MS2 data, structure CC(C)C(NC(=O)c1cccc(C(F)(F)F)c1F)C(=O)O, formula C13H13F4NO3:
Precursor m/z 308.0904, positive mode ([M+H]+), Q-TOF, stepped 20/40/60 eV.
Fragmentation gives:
large [> 30 %]: 163.017 [C7H3F4+]	191.012	262.085 [C12H12F4NO+]. small [≤ 5 %]: 113.020	143.011.
